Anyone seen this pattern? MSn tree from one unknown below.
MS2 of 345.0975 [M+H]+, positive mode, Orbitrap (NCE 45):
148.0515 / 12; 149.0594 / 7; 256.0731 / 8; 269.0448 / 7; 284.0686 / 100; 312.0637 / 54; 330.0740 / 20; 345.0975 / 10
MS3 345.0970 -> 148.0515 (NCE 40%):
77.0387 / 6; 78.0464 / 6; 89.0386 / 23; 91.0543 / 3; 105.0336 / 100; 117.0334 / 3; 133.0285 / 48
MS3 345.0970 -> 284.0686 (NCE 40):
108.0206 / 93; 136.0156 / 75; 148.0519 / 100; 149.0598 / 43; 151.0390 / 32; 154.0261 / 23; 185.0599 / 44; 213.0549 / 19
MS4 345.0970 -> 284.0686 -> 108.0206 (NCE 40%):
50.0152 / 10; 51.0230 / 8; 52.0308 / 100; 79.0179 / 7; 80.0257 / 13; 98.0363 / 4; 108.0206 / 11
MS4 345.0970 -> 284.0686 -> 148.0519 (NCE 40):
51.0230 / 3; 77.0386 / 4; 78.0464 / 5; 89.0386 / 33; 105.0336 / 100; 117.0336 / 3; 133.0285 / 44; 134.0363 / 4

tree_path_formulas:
C18H17O7+ -(C9H9O5)-> C9H8O2+
C18H17O7+ -(C2H5O2)-> C16H12O5+ -(C10H8O3)-> C6H4O2+
C18H17O7+ -(C2H5O2)-> C16H12O5+ -(C7H4O3)-> C9H8O2+
FORMULA: C18H16O7
NAME: Eupatorin
SMILES: O(C)c1cc2oc(-c3ccc(OC)c(O)c3)cc(=O)c2c(O)c1OC
